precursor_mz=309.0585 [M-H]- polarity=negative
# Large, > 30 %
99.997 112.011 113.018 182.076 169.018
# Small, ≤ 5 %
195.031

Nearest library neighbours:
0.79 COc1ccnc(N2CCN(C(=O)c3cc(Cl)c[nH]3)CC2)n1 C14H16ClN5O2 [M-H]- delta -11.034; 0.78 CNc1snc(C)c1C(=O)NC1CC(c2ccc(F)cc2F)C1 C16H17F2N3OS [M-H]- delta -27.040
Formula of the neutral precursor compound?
C13H15ClN4OS
Assigned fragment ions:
182.076 C8H12N3S-; 169.018 C7H6ClN2O-; 113.018 C4H5N2S-; 112.011 C4H4N2S-; 99.997 C4H3ClN-
Putative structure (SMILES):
Cc1csc(N2CCN(C(=O)c3cc(Cl)c[nH]3)CC2)n1
Which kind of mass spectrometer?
Bruker timsTOF Pro 2
CE:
40 eV
Collision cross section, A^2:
176.1
